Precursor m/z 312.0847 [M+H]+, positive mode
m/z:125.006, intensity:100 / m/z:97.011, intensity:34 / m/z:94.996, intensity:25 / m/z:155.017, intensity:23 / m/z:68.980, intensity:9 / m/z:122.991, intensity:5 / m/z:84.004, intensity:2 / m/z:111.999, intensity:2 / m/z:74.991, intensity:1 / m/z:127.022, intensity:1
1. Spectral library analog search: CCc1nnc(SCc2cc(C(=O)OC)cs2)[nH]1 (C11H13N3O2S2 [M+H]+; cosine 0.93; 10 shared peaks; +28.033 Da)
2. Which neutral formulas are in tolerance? C13H17N3O2S2 (+3.9 ppm), C6H17F3N5O2PS (-5.9 ppm), C9H15ClFN5O4 (-7.2 ppm); 61 CHNOPSFCl formulas within 10 ppm
3. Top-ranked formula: C13H17N3O2S2
4. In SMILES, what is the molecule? COC(=O)c1csc(CSc2nnc(C(C)(C)C)[nH]2)c1
5. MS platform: Bruker timsTOF Pro 2
6. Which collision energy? 60 eV
7. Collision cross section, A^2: 168.2
